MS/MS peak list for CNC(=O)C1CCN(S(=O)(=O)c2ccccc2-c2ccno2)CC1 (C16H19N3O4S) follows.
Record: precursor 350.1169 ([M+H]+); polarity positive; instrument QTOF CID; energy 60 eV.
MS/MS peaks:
strong (>30%): 153.0012 [C7H5O2S+] 116.0503 [C8H6N+] 89.0390 82.0661 [C5H8N+]
medium (5-30%): 144.0450 [C9H6NO+] 135.9984 134.0070 [C7H4NS+] 130.0293 125.0059 [C6H5OS+] 109.0113 101.0390 97.0110 [C5H5S+]
